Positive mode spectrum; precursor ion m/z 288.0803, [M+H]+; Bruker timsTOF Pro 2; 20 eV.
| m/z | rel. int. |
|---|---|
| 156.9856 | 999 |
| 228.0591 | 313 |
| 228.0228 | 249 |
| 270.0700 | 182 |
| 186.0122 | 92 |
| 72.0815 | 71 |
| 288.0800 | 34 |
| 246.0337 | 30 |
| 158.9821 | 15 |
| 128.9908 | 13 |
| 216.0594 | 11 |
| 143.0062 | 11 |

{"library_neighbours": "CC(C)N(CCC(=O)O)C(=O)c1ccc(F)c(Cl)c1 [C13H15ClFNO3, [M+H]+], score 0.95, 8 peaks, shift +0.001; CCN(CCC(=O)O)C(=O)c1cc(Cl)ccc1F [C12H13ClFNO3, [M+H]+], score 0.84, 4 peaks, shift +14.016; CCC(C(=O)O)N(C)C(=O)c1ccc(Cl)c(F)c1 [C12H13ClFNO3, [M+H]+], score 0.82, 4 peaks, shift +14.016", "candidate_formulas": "C12H7F2N7 (-0.3 ppm), C6H15ClFN7OS (-0.4 ppm), C13H15ClFNO3 (+2.0 ppm), C15H14NO3P (+6.6 ppm); 41 CHNOPSFCl formulas within 10 ppm", "formula": "C13H15ClFNO3", "smiles": "CC(C)N(CCC(=O)O)C(=O)c1ccc(Cl)c(F)c1"}
